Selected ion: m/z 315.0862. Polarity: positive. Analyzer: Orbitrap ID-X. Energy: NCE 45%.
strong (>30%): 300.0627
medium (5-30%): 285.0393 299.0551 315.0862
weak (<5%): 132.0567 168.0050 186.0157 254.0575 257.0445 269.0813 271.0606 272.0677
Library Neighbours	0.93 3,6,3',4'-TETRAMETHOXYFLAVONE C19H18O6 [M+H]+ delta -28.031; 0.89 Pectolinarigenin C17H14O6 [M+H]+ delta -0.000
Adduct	[M+H]+
Candidate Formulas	C17H14O6 (-0.4 ppm), C8H16FN4O6P (-0.7 ppm), C13H11ClN8 (-1.9 ppm), C11H23O4PS2 (+4.4 ppm); 36 CHNOPSFCl formulas within 5 ppm
Formula	C17H14O6
Precursor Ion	C17H15O6+
Fragments	300.0627 C16H12O6+, 299.0551 C16H11O6+, 285.0393 C15H9O6+
Class	Phenylpropanoids and polyketides > Isoflavonoids
Np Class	Shikimates and Phenylpropanoids; Isoflavonoids
Groups	phenol; methoxy; benzene ring
Smiles	COc1ccc(-c2coc3cc(O)c(OC)c(O)c3c2=O)cc1
Name	Irisolidone
Reported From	Pueraria montana, Iris tingitana, Wisteria brachybotrys, Iris pseudopumila and 4 more
